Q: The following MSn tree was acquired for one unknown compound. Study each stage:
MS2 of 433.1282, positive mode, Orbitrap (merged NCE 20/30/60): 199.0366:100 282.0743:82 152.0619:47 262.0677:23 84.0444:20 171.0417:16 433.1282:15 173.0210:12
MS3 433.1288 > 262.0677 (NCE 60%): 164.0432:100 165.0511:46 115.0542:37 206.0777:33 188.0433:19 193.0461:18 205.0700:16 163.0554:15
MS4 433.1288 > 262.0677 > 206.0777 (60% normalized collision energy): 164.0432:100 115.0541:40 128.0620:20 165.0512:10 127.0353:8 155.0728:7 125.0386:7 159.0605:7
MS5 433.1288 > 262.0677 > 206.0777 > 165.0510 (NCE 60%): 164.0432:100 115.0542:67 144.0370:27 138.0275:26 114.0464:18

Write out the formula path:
C21H17F4N4O2+ -(C7H7F2N3)-> C14H10F2NO2+ -(C2O2)-> C12H10F2N+ -(C2H3N)-> C10H7F2+
Question: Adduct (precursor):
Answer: [M+H]+
Question: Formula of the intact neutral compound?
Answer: C21H16F4N4O2
Question: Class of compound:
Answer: Trifluoromethylbenzenes
Question: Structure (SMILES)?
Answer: CC1=C(C(=O)Nc2cc3cn[nH]c3cc2F)C(c2ccc(C(F)(F)F)cc2)CC(=O)N1
